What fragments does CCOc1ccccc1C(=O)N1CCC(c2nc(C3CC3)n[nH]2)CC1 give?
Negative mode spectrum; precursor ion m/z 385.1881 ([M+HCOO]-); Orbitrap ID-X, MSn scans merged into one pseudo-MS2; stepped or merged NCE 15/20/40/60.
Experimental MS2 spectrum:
mz,intensity
41.998,3
44.998,3
93.034,3
136.040,7
162.103,6
189.114,3
191.129,19
311.151,4
339.182,100
